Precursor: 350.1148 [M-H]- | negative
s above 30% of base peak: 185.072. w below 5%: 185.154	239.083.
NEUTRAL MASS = 351.1219
FORMULA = C19H17N3O4
PRECURSOR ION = C19H16N3O4-
FRAGMENTS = 185.072 C11H9N2O-
GROUPS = amide; benzene ring; pyridine; furan
SMILES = O=C(CCNC(=O)c1ccco1)Nc1cccnc1Oc1ccccc1
NAME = 3-[(furan-2-yl)formamido]-N-(2-phenoxypyridin-3-yl)propanamide
INSTRUMENT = Bruker timsTOF Pro 2
COLLISION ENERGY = 20 eV
CCS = 181.5
